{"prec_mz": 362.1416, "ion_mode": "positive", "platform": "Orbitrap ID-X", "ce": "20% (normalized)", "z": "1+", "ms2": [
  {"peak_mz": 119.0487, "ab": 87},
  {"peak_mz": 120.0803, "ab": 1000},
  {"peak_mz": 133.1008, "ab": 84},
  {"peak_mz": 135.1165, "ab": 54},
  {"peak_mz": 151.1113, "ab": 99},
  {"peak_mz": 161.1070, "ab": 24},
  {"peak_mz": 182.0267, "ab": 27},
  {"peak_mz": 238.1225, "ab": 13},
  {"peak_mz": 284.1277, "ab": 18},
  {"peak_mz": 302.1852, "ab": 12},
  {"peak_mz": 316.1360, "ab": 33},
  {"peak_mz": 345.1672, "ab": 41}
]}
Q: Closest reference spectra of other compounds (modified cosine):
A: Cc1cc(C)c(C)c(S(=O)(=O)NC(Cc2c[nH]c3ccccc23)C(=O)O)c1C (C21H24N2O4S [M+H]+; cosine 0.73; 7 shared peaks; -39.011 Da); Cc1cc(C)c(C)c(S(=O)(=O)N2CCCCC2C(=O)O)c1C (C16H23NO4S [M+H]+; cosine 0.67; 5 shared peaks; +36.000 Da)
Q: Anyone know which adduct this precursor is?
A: [M+H]+
Q: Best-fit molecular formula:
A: C19H23NO4S
Q: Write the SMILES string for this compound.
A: Cc1cc(C)c(C)c(S(=O)(=O)NC(Cc2ccccc2)C(=O)O)c1C
